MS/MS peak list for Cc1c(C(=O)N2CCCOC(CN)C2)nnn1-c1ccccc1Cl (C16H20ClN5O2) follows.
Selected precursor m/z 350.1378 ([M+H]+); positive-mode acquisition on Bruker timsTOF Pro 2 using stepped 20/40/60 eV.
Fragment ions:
[111.0002,9] [C6H4Cl+]; [114.0922,7] [C6H12NO+]; [128.0506,6]; [130.0660,9]; [131.0735,7]; [152.0273,35]; [164.0269,26]; [192.0218,42]; [193.0534,5]; [194.0380,42]; [206.0731,11]; [207.0704,6]; [277.0855,6] [C13H14ClN4O+]; [322.1320,18]; [333.1121,41] [C16H18ClN4O2+]; [350.1379,100] [C16H21ClN5O2+]
